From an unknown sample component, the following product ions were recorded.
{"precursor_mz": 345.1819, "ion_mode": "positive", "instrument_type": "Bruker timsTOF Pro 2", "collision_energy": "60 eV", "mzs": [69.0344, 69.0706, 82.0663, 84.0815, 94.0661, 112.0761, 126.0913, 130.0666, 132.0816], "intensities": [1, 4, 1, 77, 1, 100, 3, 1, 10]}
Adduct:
[M+H]+
Formula:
C19H24N2O4
Annotated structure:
COC(=O)C1CCN(C(=O)C2CCCN(C(C)=O)C2)c2ccccc21
